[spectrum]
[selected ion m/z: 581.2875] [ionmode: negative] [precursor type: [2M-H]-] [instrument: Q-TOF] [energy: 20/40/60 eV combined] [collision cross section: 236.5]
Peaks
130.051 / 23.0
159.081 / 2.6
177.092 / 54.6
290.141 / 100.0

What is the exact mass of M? 291.1471. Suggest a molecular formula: C16H21NO4. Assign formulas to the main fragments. 290.141 C16H20NO4-; 130.051 C5H8NO3-. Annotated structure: CC(C)(CC(=O)N1CCOCC1C(=O)O)c1ccccc1.
